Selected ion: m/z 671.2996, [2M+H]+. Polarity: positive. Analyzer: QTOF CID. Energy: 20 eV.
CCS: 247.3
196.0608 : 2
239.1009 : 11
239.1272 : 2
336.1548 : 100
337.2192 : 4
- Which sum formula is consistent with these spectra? C14H20F3N3O3
- Fragment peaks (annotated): 239.1009 C9H14F3N2O2+
- Write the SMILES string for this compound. Cc1noc(C)c1C(C)NC(=O)N1CCC(O)(C(F)(F)F)CC1
